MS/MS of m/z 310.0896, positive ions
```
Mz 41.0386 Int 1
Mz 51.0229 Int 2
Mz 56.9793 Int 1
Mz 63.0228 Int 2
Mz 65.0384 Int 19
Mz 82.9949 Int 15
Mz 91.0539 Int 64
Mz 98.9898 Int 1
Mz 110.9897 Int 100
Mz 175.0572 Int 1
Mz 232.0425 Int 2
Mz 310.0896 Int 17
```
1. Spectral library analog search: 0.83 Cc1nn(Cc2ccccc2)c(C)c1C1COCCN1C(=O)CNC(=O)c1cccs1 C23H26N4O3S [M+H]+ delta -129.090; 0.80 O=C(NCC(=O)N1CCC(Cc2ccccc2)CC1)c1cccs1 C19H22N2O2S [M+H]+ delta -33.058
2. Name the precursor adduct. [M+H]+
3. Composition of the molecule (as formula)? C18H15NO2S
4. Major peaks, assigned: 110.9897 C5H3OS+; 91.0539 C7H7+; 82.9949 C4H3S+; 65.0384 C5H5+
5. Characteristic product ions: 91.0539 = benzyl/tropylium
6. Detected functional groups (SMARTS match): amide; benzene ring; thiophene
7. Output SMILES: O=C(Nc1ccccc1OCc1ccccc1)c1cccs1
8. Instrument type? Orbitrap ID-X, MSn scans merged into one pseudo-MS2
9. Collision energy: NCE 15/20/30/40/60 merged
